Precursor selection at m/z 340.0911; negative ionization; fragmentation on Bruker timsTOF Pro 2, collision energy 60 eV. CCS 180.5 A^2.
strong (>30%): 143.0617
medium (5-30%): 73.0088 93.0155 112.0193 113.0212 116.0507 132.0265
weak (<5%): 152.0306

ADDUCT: [M-H]-
FORMULA: C18H13F2N3O2
FRAGMENTS: 143.0617 C9H7N2-; 113.0212 C6H3F2-; 73.0088 C6H-
SMILES: O=C(CNC(=O)c1cc(F)cc(F)c1)Nc1ccc2ncccc2c1
NAME: 2-[(3,5-difluorophenyl)formamido]-N-(quinolin-6-yl)acetamide
